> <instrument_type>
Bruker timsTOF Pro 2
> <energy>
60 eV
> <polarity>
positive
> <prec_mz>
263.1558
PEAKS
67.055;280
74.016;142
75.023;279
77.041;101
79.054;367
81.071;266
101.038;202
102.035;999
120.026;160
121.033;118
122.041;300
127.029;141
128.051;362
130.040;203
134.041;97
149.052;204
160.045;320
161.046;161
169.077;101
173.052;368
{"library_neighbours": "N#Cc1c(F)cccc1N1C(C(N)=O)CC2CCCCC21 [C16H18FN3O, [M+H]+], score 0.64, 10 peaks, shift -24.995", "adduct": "[M+H]+", "neutral_mass": "262.1481", "candidate_formulas": "C15H19FN2O (+1.5 ppm), C14H24ClFO (-5.5 ppm), C18H18N2 (+5.8 ppm), C8H16F2N8 (+7.3 ppm), C10H22N4O2S (+8.3 ppm); 10 CHNOPSFCl formulas within 10 ppm", "formula": "C15H19FN2O", "fragments": "173.052 C10H6FN2+; 160.045 C9H5FN2+; 122.041 C7H5FN+; 79.054 C6H7+; 67.055 C5H7+", "smiles": "CC(C)C(O)C1(CNc2ccc(C#N)cc2F)CC1"}
